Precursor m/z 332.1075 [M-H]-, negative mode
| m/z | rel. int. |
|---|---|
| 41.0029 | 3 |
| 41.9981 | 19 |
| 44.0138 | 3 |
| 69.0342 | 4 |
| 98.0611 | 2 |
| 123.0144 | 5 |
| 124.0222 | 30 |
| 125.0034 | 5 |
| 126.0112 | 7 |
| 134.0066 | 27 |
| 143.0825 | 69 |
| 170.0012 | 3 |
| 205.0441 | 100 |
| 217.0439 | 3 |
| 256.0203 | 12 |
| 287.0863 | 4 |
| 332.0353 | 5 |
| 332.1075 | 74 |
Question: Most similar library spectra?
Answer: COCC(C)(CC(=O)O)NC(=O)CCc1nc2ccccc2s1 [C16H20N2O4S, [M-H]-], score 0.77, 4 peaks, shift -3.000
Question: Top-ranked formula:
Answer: C16H19N3O3S
Question: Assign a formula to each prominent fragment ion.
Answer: 287.0863 C15H15N2O2S-; 205.0441 C10H9N2OS-; 143.0825 C6H11N2O2-; 134.0066 C7H4NS-; 69.0342 C4H5O-; 41.9981 CNO-; 41.0029 C2HO-
Question: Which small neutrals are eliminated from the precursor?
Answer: CH3NO (formamide (or NH3 + CO)) to 287.0863
Question: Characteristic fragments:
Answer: 41.9981 = cyanate
Question: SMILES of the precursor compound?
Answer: NC(=O)C1(O)CCN(C(=O)CCc2nc3ccccc3s2)CC1
Question: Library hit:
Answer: 1-[3-(1,3-benzothiazol-2-yl)propanoyl]-4-hydroxypiperidine-4-carboxamide
Question: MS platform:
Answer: Orbitrap ID-X
Question: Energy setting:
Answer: NCE 20/30/60 merged
